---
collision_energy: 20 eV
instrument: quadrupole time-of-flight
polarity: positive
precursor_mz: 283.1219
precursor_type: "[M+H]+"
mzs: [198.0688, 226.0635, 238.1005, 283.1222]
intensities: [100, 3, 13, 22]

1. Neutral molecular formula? C14H19ClN2O2
2. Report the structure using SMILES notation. CC(C)(N)C(=O)N1CCOC(c2ccccc2Cl)C1
3. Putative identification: 2-amino-1-[2-(2-chlorophenyl)morpholin-4-yl]-2-methylpropan-1-one
